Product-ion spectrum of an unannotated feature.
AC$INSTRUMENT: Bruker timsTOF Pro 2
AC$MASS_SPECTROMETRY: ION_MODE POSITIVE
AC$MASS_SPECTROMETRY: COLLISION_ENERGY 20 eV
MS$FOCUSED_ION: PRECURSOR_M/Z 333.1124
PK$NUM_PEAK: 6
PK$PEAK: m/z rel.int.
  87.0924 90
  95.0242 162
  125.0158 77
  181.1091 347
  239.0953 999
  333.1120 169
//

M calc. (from [M+H]+): 333.1124 - 1.0073 = 332.1051 Da
formula_candidates=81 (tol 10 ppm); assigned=C16H17ClN4O2; error=+3.4 ppm; rdbe=10
Fragment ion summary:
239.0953 C12H16ClN2O+, loss of C4H2N2O
181.1091 C8H13N4O+, loss of C8H5ClO
125.0158 C7H6Cl+, loss of C9H12N4O2; chlorobenzyl
95.0242 C4H3N2O+, loss of C12H15ClN2O
87.0924 C4H11N2+, loss of C12H7ClN2O2
Product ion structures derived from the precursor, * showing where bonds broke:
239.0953 *N1CCN(C(=O)Cc2ccccc2Cl)CC1
181.1091 *N1CCN(C(=O)c2cn[nH]c2)CC1
125.0158 *Cc1ccccc1Cl
95.0242 *C(=O)c1cn[nH]c1
Compound: O=C(Cc1ccccc1Cl)N1CCN(C(=O)c2cn[nH]c2)CC1; Formula: C16H17ClN4O2
